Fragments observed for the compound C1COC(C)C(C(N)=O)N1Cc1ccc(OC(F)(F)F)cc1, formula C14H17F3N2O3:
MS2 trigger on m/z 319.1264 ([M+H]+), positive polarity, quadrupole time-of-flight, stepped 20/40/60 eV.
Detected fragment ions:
68.995 (2), 109.046 (13), 175.038 (100), 274.106 (18), 319.126 (16)
Collision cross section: 168.7
